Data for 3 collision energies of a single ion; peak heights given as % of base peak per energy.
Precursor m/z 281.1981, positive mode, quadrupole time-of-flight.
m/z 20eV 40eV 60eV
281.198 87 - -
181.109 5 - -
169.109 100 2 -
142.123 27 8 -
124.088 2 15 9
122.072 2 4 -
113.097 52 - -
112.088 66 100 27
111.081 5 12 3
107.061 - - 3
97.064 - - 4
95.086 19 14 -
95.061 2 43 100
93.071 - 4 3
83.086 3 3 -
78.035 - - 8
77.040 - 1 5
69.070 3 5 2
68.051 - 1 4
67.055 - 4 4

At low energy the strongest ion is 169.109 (C7H13N4O+), but at high energy 95.061 (C5H7N2+) outgrows it.
1. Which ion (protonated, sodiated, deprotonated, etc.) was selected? [M+H]+
2. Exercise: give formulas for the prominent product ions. 169.109 C7H13N4O+; 142.123 C8H16NO+; 124.088 C6H10N3+; 113.097 C7H13O+; 112.088 C5H10N3+; 111.081 C7H11O+; 95.086 C7H11+; 95.061 C5H7N2+
3. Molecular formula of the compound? C14H24N4O2
4. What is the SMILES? Cc1n[nH]c(C)c1NC(=O)CNC(C)C1CCOCC1
